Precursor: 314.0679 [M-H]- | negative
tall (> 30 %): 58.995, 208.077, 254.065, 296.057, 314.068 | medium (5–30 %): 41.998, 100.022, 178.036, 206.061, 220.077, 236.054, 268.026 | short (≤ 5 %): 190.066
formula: C14H18FNO2S2
fragments: 296.057 C14H15FNOS2-, 268.026 C12H11FNOS2-, 254.065 C12H13FNO2S-, 236.054 C12H11FNOS-, 220.077 C12H11FNO2-, 178.036 C6H12NOS2-, 58.995 C2H3S-, 41.998 CNO-
diagnostic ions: 41.998 = cyanate
groups: amide, alcohol, thioether, benzene ring, aryl fluoride
smiles: O=C(Cc1ccc(F)cc1)NCC1(O)CSCCSC1
instrument: Orbitrap ID-X
collision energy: NCE 20%
